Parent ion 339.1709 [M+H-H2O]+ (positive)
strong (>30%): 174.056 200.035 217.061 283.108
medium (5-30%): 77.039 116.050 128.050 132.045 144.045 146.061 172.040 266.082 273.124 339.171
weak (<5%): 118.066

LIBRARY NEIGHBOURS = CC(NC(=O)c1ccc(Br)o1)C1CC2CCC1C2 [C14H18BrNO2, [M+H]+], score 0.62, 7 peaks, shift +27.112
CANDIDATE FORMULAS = C20H24N2O4 (+1.6 ppm), C18H21FN6O (-5.3 ppm), C17H25F5O2 (-9.2 ppm), C25H24O2 (-9.7 ppm); 61 CHNOPSFCl formulas within 10 ppm
FORMULA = C20H24N2O4
DIAGNOSTIC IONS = 77.039 = phenyl
SMILES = CC(C)(C)NC(=O)c1cccc(NC(=O)C2C3C=CC(C3)C2C(=O)O)c1
INSTRUMENT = Bruker timsTOF Pro 2
COLLISION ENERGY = 20/40/60 eV combined
CCS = 186.9
